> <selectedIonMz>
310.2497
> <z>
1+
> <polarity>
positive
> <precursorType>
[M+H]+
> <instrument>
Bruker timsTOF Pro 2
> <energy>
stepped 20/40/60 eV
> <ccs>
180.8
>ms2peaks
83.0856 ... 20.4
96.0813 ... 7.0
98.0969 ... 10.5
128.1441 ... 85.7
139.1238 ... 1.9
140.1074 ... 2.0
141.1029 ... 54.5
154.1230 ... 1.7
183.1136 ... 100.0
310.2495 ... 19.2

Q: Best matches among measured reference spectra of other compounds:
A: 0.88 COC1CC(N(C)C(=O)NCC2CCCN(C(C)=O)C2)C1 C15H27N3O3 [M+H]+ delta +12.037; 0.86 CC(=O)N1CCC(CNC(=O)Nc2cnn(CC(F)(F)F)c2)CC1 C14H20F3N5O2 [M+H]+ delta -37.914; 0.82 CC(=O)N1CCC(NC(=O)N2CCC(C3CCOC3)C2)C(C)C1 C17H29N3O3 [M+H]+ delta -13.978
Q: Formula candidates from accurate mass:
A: C10H31N9S (+0.4 ppm), C17H31N3O2 (+2.6 ppm), C12H29F2N7 (-9.1 ppm); 6 CHNOPSFCl formulas within 10 ppm
Q: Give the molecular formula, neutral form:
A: C17H31N3O2
Q: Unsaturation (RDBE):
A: 4
Q: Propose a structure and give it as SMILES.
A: CCN(C(=O)NCC1CCCN(C(C)=O)C1)C1CC(C)(C)C1
